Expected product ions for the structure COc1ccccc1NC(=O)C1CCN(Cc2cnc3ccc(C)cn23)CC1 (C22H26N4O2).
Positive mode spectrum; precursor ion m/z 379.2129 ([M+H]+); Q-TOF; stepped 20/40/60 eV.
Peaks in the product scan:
| m/z | rel. int. | ion |
|---|---|---|
| 92.0499 | 2 | C6H6N+ |
| 96.0813 | 4 | C6H10N+ |
| 133.0767 | 10 | C8H9N2+ |
| 145.0771 | 100 | C9H9N2+ |
| 204.1027 | 3 | C12H14NO2+ |
| 247.1450 | 6 | C14H19N2O2+ |
| 379.2138 | 12 | C22H27N4O2+ |
Collision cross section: 194.8
